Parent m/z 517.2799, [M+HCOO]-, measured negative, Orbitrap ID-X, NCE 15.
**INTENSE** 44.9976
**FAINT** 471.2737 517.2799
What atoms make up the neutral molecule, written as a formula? C28H40O6
Fragment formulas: 471.2737 C28H39O6-; 44.9976 CHO2-
Class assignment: Lipids and lipid-like molecules > Steroids and steroid derivatives
Biosynthetic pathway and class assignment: Terpenoids; Steroids
Compound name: Dihydrowithaferin A
What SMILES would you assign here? CC1=C(CO)C(=O)OC(C(C)C2CCC3C4CC5OC56C(O)CCC(=O)C6(C)C4CCC23C)C1
Name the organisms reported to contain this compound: Withania somnifera, Vassobia breviflora, Withania aristata
